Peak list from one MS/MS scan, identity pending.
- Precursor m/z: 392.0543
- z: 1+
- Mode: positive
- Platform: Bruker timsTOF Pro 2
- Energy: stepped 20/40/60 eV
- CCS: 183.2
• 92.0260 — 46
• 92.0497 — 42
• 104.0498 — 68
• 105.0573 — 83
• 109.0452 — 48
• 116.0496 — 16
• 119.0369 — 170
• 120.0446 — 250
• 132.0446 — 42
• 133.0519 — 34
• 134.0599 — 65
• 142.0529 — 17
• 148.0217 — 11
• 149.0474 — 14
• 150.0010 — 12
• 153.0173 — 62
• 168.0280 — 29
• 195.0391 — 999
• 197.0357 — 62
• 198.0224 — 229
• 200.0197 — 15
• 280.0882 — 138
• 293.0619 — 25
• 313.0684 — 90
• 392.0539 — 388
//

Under [M+H]+, neutral M equals 392.0543 - 1.0073 = 391.0470 Da.
Taking C17H14FN3O3S2 from the 189 candidates at 10 ppm (+2.5 ppm error, RDBE 12).
Observed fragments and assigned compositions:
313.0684 C16H12FN3OS+, loss of CH3O2S
198.0224 C8H8NO3S+, loss of C9H7FN2S
195.0391 C9H8FN2S+, loss of C8H7NO3S
120.0446 C7H6NO+, loss of C10H9FN2O2S2
119.0369 C7H5NO+, loss of C10H10FN2O2S2
109.0452 C7H6F+, loss of C10H9N3O3S2; fluorobenzyl
104.0498 C7H6N+, loss of C10H9FN2O3S2
Q: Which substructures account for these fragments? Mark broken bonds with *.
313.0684 *Nc1ccccc1C(=O)Nc1nc(-c2ccccc2F)cs1
198.0224 *C(=O)c1ccccc1NS(C)(=O)=O
195.0391 *Nc1nc(-c2ccccc2F)cs1
Answer: N-[4-(2-fluorophenyl)-1,3-thiazol-2-yl]-2-methanesulfonamidobenzamide; C17H14FN3O3S2; CS(=O)(=O)Nc1ccccc1C(=O)Nc1nc(-c2ccccc2F)cs1
